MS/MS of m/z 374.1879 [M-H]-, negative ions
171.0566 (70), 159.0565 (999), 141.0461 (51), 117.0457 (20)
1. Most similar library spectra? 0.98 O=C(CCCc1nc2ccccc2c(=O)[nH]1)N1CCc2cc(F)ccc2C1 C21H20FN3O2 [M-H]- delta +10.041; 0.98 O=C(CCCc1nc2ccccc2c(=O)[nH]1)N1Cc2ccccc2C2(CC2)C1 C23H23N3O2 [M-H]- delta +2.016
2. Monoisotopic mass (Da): 375.1947
3. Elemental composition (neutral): C23H25N3O2
4. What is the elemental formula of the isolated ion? C23H24N3O2-
5. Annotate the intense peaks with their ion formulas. 171.0566 C10H7N2O-; 159.0565 C9H7N2O-; 141.0461 C9H5N2-
6. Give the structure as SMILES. CCC1Cc2ccccc2CN1C(=O)CCCc1nc2ccccc2c(=O)[nH]1
7. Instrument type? Bruker timsTOF Pro 2
8. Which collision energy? 60 eV
9. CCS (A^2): 193.8
